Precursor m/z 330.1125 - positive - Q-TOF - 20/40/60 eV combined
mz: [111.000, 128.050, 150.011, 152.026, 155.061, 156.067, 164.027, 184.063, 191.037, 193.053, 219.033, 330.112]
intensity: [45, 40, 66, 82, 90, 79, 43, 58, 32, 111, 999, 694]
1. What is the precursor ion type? [M+H]+
2. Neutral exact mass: 329.1043
3. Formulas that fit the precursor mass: C12H17FN5O3P (-0.2 ppm), C19H17F2NS (+0.7 ppm), C16H16ClN5O (+2.7 ppm), C16H18F3NOS (-2.7 ppm); 62 CHNOPSFCl formulas within 10 ppm
4. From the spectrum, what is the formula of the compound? C16H16ClN5O
5. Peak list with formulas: 219.033 C11H8ClN2O+, 193.053 C10H10ClN2+, 191.037 C10H8ClN2+, 155.061 C10H7N2+, 111.000 C6H4Cl+
6. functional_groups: amide, benzene ring, pyrazole, aryl chloride
7. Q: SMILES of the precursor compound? c1ccc(-n2ncc(C(=O)Nc3cn(C)nc3C)c2C)c(Cl)c1
8. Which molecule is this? 1-(2-chlorophenyl)-N-(1,3-dimethyl-1H-pyrazol-4-yl)-5-methyl-1H-pyrazole-4-carboxamide
